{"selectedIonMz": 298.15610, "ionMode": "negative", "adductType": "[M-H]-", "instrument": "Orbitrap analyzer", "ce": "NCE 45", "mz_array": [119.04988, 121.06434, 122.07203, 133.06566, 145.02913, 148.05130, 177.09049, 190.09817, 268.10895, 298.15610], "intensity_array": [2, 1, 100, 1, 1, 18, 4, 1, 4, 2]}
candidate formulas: C17H21N3O2 (0.0 ppm), C9H23ClFN7O (-1.0 ppm), C12H22ClN7 (+2.9 ppm); 11 CHNOPSFCl formulas within 5 ppm
formula: C17H21N3O2
smiles: O(C)c1ccc(CC(C)C(=O)Nc2cc(C3CC3)[nH]n2)cc1
